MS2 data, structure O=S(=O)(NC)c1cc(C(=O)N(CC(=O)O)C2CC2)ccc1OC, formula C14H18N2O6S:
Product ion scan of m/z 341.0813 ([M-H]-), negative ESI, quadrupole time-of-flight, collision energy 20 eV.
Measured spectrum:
93.996	12	CH4NO2S-
231.113	5
238.055	19	C11H12NO3S-
295.076	22	C13H15N2O4S-
297.092	100	C13H17N2O4S-
341.082	100	C14H17N2O6S-
